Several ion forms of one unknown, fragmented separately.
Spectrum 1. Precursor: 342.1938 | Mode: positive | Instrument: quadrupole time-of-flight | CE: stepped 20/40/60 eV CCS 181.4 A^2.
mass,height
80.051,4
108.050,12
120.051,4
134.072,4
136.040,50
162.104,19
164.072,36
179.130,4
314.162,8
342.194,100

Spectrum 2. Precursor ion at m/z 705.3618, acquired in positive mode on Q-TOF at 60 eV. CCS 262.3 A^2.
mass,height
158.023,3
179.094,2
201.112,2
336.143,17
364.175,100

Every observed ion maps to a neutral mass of 341.1865 from 342.1938 as [M+H]+; 341.1863 from 705.3618 as [2M+Na]+.
Determine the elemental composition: C18H23N5O2
Which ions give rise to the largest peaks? from the [M+H]+ precursor, 314.162 C16H20N5O2+; 164.072 C9H10NO2+; 162.104 C9H12N3+; 136.040 C7H6NO2+; 134.072 C7H8N3+
Which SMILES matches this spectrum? c1cnnc(N2CCCC(NC(=O)c3ccc(C)nc3OCC)C2)c1
